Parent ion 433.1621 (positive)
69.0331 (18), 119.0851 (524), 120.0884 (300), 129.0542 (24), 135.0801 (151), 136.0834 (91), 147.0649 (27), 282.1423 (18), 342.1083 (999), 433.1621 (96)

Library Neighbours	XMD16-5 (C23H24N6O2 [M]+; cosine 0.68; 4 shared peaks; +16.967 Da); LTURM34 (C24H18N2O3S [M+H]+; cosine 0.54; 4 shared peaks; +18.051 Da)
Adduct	[M+H]+
Formula	C22H20N6O4
Rdbe	16
Class	Organooxygen compounds / Ethers
Groups	amide; benzene ring; furan; pyrimidine
Smiles	Cc1cnc(NC(=O)c2cc(Oc3cnc(C(=O)N(C)C)nc3)c3cc(C)oc3c2)cn1
Instrument	Orbitrap ID-X
Collision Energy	NCE 20%
